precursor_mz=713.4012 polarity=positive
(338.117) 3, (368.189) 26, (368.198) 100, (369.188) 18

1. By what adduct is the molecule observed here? [2M+Na]+
2. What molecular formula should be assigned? C19H27N3O3
3. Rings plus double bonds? 8
4. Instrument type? Bruker timsTOF Pro 2
5. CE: 20 eV
6. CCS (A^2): 276.1
